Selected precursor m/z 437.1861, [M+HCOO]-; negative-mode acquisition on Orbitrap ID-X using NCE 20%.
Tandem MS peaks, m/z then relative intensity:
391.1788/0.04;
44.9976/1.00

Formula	C19H28N4O3S
Rdbe	8
Class	Benzenoids > Benzene and substituted derivatives > Benzoic acids and derivatives
Smiles	c1cc(C(=O)NC(C)CC)ccc1Cn1nc(C)c(S(=O)(=O)N(C)C)c1C
Name	N-(BUTAN-2-YL)-4-{[4-(DIMETHYLSULFAMOYL)-3,5-DIMETHYL-1H-PYRAZOL-1-YL]METHYL}BENZAMIDE
